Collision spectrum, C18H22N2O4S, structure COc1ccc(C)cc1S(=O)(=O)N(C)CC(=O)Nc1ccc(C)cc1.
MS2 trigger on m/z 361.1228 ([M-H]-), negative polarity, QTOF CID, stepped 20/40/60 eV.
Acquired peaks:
strong (>30%): 185.028 [C8H9O3S-] 361.123 [C18H21N2O4S-]
medium (5-30%): 107.051 [C7H7O-] 171.012 [C7H7O3S-] 214.055 [C9H12NO3S-]
weak (<5%): 119.050 [C8H7O-] 121.065 [C8H9O-] 155.016 [C7H7O2S-] 226.124 297.161
